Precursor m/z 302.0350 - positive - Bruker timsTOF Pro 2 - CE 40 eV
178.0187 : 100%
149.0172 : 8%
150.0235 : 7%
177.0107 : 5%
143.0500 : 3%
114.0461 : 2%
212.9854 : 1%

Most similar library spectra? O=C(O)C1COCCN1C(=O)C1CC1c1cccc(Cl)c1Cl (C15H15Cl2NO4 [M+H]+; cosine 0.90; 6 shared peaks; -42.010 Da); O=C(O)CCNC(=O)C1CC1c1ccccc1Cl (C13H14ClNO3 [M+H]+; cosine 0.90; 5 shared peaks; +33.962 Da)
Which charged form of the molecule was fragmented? [M+H]+
Possible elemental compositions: C13H13Cl2NO3 (+1.6 ppm), C10HF2N9O (+1.7 ppm), C10H14Cl2FNO4 (-2.2 ppm), C18H8NO2P (-5.1 ppm); 59 CHNOPSFCl formulas within 10 ppm
Predicted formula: C13H13Cl2NO3
Which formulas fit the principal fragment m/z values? 177.0107 C10H6ClO+, 150.0235 C9H7Cl+, 149.0172 C9H6Cl+, 143.0500 C10H7O+
Please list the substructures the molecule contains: carboxylic acid; amide; benzene ring; aryl chloride
Chemical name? 3-{[2-(2,4-dichlorophenyl)cyclopropyl]formamido}propanoic acid
Candidate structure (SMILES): O=C(O)CCNC(=O)C1CC1c1ccc(Cl)cc1Cl
